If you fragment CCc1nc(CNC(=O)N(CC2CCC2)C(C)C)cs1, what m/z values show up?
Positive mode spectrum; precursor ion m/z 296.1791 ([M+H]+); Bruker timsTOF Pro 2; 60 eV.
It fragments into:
strong (>30%): 70.9959 126.0380 [C6H8NS+]
medium (5-30%): 69.0710 [C5H9+]
CCS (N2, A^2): 172.7
